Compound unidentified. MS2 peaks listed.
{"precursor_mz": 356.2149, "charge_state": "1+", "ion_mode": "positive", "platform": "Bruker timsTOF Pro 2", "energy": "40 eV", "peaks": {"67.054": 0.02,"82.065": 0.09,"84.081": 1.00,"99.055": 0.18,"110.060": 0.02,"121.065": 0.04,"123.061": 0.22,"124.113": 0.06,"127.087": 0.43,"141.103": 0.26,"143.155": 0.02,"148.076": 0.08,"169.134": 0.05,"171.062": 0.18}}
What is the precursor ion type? [M+H]+. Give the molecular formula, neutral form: C18H27F2N3O2. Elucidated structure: Cc1ccc(OC(F)F)c(CNC(=O)N2CCC(NC(C)C)CC2)c1. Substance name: N-{[2-(difluoromethoxy)-5-methylphenyl]methyl}-4-[(propan-2-yl)amino]piperidine-1-carboxamide.
